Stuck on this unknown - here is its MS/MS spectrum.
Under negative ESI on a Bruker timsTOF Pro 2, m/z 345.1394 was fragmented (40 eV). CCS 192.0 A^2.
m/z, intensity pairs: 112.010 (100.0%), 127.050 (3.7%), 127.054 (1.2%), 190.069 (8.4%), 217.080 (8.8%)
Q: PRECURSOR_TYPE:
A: [M-H]-
Q: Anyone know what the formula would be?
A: C17H22N4O2S
Q: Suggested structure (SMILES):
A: CC(=O)NCCNC(=O)Nc1nc(C)c(Cc2cccc(C)c2)s1
